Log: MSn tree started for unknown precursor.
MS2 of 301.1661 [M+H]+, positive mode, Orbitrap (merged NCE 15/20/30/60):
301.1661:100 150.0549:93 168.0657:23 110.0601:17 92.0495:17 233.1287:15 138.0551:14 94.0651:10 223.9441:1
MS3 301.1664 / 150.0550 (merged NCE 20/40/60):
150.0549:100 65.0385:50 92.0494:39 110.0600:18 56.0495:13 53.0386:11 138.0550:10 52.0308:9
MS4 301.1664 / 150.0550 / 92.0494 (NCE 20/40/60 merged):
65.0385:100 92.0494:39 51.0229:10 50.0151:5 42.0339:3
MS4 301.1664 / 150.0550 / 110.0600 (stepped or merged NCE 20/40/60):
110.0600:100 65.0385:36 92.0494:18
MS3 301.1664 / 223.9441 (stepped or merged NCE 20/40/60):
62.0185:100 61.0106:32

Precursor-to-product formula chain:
C16H21N4O2+, minus C8H13N3 gives C8H8NO2+, minus C2H2O2 gives C6H6N+
C16H21N4O2+, minus C8H13N3 gives C8H8NO2+, minus C2O gives C6H8NO+
1. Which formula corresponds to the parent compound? C16H20N4O2
2. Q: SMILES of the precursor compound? COc1nc(C)ccc1C(=O)N1CCC(n2ccnc2)CC1
